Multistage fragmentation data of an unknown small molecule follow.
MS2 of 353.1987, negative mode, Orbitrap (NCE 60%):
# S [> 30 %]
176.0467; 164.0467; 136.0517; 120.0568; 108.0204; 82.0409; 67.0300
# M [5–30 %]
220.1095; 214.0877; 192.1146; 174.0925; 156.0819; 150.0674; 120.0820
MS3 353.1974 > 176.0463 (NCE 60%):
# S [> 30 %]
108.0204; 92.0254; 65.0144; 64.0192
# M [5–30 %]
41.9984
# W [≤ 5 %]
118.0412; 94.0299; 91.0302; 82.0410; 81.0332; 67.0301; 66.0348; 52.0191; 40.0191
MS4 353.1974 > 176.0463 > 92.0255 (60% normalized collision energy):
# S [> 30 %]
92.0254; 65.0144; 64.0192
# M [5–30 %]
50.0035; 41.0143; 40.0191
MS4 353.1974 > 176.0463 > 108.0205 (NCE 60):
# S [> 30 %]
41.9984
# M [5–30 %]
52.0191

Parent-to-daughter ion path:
C20H25N4O2- -(C12H19N)-> C8H6N3O2- -(C4H4O2)-> C4H2N3-
C20H25N4O2- -(C12H19N)-> C8H6N3O2- -(C4H4O)-> C4H2N3O-
- By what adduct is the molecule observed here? [M-H]-
- Best-fit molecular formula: C20H26N4O2
- Which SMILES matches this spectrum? O=C1CC(C(=O)Nc2ccnn2C(C)(C)C)CN1c1cccc(C)c1C
